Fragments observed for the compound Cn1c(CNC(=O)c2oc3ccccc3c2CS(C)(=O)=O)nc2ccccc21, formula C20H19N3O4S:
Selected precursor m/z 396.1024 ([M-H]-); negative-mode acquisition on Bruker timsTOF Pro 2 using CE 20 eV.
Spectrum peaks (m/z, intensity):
30-100%	396.1031 [C20H18N3O4S-]; 145.0662
5-30%	316.1097 [C19H14N3O2-]; 186.0679 [C10H8N3O-]; 78.9861 [CH3O2S-]
CCS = 195.9
